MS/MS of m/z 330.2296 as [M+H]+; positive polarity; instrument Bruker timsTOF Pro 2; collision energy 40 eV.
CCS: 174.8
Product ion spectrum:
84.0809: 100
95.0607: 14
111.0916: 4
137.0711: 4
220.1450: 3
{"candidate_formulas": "C15H28FN5O2 (-1.2 ppm), C18H27N5O (+2.3 ppm), C16H32N3O2P (-2.7 ppm); 10 CHNOPSFCl formulas within 10 ppm", "formula": "C18H27N5O", "diagnostic_ions": "84.0809 = tetrahydropyridinium (piperidine type)", "smiles": "c1cnc(C(C)C)n1C1CCCN(C(=O)CCc2cnn(C)c2)C1"}
